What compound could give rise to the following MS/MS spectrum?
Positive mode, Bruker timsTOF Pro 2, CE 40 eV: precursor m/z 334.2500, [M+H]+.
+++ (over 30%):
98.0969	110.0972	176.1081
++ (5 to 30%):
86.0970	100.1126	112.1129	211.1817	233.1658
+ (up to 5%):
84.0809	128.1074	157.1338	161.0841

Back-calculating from [M+H]+, 334.2500 - 1.0073 yields a neutral mass of 333.2427 Da.
Mass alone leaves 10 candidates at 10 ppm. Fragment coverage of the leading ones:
C16H32FN3O3 -0.1 ppm, 77%
C19H31N3O2 +3.3 ppm, 100%
C14H32ClN7 +5.9 ppm, 96%
C16H35N3O2S -6.8 ppm, 77%
C12H28FN9O +7.9 ppm, 80%
Only C19H31N3O2 explains m/z 211.1817, assigning it to C12H23N2O+; C14H32ClN7 does not.
best_formula=C19H31N3O2 ppm_error=+3.3 rdbe=6
Fragments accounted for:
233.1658 C14H21N2O+, loss of C5H11NO
211.1817 C12H23N2O+, loss of C7H9NO
176.1081 C11H14NO+, loss of C8H18N2O
110.0972 C7H12N+, loss of C12H20N2O2
100.1126 C6H14N+, loss of C13H18N2O2
98.0969 C6H12N+, loss of C13H20N2O2
86.0970 C5H12N+, loss of C14H20N2O2
Assigned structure c1ccc(NC2CCN(C(C)C(=O)NCC(C)C)CC2)cc1OC; molecular formula C19H31N3O2.
